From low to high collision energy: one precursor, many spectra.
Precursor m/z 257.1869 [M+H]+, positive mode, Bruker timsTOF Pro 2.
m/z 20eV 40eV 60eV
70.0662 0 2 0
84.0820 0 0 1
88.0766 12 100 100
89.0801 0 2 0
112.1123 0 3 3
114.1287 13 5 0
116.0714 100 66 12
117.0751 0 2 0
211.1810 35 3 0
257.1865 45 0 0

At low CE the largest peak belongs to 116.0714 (C5H10NO2+); by high CE, 88.0766 (C4H10NO+) is largest.
- Label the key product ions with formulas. 211.1810 C12H23N2O+; 116.0714 C5H10NO2+; 114.1287 C7H16N+; 88.0766 C4H10NO+
- Predicted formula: C13H24N2O3
- Structure, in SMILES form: CCC1CCCCN1C(=O)CN(C)C(C)C(=O)O
